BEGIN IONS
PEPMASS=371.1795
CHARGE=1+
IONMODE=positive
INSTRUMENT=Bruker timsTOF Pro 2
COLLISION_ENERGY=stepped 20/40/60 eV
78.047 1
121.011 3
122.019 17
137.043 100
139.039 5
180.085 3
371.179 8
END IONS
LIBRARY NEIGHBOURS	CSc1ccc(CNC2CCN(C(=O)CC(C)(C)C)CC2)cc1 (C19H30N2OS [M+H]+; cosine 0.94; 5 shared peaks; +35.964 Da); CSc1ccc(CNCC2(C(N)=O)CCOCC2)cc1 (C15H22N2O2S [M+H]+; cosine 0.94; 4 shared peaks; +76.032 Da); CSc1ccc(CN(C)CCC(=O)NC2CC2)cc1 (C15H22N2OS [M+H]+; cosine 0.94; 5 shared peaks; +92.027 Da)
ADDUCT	[M+H]+
CANDIDATE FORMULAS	C21H26N2O2S (+2.0 ppm), C26H23FO (-2.9 ppm), C11H24F2N8O2S (+3.0 ppm); 76 CHNOPSFCl formulas within 10 ppm
FORMULA	C21H26N2O2S
PRECURSOR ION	C21H27N2O2S+
SMILES	C1CCN(C(=O)CN(C)Cc2ccc(SC)cc2)c2ccc(OC)cc21
